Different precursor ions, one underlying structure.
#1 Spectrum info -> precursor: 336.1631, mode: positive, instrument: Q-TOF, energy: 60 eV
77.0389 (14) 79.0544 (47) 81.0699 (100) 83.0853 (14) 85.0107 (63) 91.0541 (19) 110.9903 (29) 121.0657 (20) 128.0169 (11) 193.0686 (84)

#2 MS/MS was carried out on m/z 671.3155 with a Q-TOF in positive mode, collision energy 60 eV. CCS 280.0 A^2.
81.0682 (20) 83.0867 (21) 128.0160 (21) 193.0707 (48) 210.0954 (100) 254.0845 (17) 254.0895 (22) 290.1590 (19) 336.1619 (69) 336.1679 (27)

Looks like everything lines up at 335.1558 from 336.1631 as [M+H]+, 335.1541 from 671.3155 as [2M+H]+ neutral.
formula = C18H25NO3S
fragments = from the [2M+H]+ precursor, 336.1619 C18H26NO3S+, 210.0954 C11H16NOS+, 128.0160 C5H6NOS+, 83.0867 C6H11+, 81.0682 C6H9+
smiles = O=C(NC1CCC(C(=O)O)CC1)c1csc(C2CCCCC2)c1
